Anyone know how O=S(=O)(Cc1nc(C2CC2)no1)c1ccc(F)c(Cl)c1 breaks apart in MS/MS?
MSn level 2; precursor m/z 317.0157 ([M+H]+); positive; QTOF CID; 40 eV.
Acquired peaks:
> 30 %: 128.9905 [C6H3ClF+]	156.9964
5–30 %: 83.0607 [C4H7N2+]	124.0632 [C6H8N2O+]	192.9523 [C6H3ClFO2S+]
≤ 5 %: 108.9840 [C6H2Cl+]	147.0010
Collision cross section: 168.8
